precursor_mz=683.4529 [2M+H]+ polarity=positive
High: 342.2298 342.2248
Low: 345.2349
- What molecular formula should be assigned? C19H27N5O
- Instrument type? Bruker timsTOF Pro 2
- Collision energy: 20 eV
- CCS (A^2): 278.1
